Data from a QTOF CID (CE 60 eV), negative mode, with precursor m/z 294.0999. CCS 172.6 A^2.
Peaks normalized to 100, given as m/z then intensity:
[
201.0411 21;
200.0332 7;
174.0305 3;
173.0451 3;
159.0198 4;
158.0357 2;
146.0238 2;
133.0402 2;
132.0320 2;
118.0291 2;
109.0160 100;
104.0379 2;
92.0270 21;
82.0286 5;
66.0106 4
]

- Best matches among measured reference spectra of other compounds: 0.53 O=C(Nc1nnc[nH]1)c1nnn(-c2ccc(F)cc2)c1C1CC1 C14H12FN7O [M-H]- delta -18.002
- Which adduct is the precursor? [M-H]-
- Which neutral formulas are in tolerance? C15H13N5O2 (+0.9 ppm), C15H21NOS2 (+2.4 ppm), C11H21NO6S (-6.0 ppm), C7H18ClN9S (-7.7 ppm); 30 CHNOPSFCl formulas within 10 ppm
- From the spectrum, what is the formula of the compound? C15H13N5O2
- Name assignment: 3-[(pyridin-3-yl)methoxy]-N-(4H-1,2,4-triazol-3-yl)benzamide
- What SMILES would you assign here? O=C(Nc1nnc[nH]1)c1cccc(OCc2cccnc2)c1
